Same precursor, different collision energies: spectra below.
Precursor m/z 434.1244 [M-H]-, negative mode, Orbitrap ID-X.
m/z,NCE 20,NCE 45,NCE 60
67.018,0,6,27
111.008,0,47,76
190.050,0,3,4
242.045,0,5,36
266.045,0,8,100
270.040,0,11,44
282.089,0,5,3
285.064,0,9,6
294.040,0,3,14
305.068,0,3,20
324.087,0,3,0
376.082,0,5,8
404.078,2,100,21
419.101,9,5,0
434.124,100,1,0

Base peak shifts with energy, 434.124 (C24H20NO7-) first, then 266.045 (C15H8NO4-) at the top of the ramp.
fragments: 404.078 C22H14NO7-, 266.045 C15H8NO4-, 67.018 C4H3O-
formula: C24H21NO7
smiles: c1(-c2c(NC(=O)c3ccco3)oc3c(C)cccc3c2=O)cc(OC)c(OC)c(OC)c1
